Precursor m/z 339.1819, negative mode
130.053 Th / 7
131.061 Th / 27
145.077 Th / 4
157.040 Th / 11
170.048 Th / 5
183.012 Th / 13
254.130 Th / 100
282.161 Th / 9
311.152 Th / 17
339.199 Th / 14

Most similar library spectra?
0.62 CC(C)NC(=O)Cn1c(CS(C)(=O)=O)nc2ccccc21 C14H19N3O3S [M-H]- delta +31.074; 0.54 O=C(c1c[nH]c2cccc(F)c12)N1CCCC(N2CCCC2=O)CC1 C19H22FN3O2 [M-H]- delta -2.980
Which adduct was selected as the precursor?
[M-H]-
Which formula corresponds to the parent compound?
C19H24N4O2
Functional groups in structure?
amide; tertiary amine; benzene ring; indole; piperidine
Structure, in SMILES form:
CNC(=O)c1cc2cc(NC(=O)C3CCN(C4CC4)CC3)ccc2[nH]1
Instrument:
Orbitrap ID-X
CE:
NCE 45%
